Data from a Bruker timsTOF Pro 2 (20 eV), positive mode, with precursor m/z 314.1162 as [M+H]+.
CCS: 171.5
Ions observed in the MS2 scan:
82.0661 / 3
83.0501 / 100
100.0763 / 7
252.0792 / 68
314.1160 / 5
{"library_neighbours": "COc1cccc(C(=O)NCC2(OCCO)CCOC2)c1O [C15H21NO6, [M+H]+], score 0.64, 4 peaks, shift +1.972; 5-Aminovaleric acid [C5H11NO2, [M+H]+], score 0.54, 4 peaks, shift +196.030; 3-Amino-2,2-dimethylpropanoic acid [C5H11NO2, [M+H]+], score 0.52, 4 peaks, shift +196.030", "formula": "C15H20ClNO4", "smiles": "O=C(Cc1ccc(Cl)cc1)NCC1(OCCO)CCOC1"}
